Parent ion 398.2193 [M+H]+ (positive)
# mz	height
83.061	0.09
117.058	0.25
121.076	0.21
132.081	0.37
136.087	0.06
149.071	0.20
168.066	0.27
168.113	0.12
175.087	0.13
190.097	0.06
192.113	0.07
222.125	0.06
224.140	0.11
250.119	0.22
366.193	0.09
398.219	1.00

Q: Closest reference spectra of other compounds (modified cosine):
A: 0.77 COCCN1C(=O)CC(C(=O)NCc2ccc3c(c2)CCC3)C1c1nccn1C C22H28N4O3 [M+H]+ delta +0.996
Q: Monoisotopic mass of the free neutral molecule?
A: 397.2114
Q: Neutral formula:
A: C21H27N5O3
Q: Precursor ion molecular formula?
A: C21H28N5O3+
Q: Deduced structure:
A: COCCN1C(=O)CC(C(=O)NCC2(c3ccccn3)CC2)C1c1nccn1C
Q: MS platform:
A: Bruker timsTOF Pro 2
Q: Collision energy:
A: 20/40/60 eV combined
Q: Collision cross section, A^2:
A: 192.6
